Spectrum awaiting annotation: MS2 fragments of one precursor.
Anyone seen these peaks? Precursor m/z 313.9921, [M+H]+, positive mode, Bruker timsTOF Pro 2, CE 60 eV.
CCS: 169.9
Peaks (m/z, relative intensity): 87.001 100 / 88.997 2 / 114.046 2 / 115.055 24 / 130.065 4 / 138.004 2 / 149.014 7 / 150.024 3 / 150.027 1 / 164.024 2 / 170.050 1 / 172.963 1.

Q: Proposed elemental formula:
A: C12H9Cl2N3OS
Q: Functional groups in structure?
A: amide, benzene ring, aryl chloride
Q: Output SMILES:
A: O=C(NC1(c2ccc(Cl)c(Cl)c2)CC1)c1cnns1
